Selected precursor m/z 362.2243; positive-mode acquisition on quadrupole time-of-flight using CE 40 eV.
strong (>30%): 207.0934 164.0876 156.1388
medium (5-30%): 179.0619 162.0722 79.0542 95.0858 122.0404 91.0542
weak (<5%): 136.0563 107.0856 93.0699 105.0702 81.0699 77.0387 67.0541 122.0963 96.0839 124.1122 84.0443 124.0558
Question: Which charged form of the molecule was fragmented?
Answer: [M+H]+
Question: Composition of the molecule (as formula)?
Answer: C20H28FN3O2
Question: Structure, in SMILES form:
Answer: O=C(NC1CCN(c2ccc(F)cc2)C1)N1CC(COC)(C2CCC2)C1
